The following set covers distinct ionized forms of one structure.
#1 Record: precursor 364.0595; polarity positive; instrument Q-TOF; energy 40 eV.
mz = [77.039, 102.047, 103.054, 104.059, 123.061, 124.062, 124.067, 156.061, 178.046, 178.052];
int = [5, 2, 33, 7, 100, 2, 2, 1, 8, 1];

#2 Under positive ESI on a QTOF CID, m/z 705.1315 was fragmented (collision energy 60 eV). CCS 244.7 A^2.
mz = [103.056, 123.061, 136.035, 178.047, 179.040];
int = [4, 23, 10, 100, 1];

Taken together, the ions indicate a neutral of 341.0703 from 364.0595 as [M+Na]+; 341.0711 from 705.1315 as [2M+Na]+.
formula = C13H15F4NO3S
fragments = from the [M+Na]+ precursor, 178.046 C5H8F3NNaO+, 123.061 C8H8F+, 103.054 C8H7+, 77.039 C6H5+
smiles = C(C(=O)N(C)CC(F)(F)F)S(=O)(=O)C(C)c1ccc(F)cc1
